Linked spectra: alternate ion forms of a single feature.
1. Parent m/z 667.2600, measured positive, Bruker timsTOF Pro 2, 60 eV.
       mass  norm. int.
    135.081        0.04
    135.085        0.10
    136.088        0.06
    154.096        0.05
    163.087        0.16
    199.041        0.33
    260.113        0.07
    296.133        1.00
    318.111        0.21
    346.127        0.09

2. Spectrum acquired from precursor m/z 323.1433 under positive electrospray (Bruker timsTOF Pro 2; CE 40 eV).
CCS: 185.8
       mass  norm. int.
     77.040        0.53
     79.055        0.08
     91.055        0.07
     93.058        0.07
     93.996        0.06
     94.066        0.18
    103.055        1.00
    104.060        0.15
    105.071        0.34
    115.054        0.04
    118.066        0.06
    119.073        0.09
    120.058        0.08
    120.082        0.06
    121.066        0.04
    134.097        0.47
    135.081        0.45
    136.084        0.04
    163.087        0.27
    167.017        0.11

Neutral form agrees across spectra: 322.1354 from 667.2600 as [2M+Na]+; 322.1360 from 323.1433 as [M+H]+.
Molecular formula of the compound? C16H22N2O3S. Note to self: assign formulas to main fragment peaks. from the [M+H]+ precursor, 135.081 C9H11O+, 105.071 C8H9+, 103.055 C8H7+, 94.066 C6H8N+, 77.040 C6H5+. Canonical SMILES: COCCc1ccc(S(=O)(=O)N(C)C(C)(C#N)C2CC2)cc1.
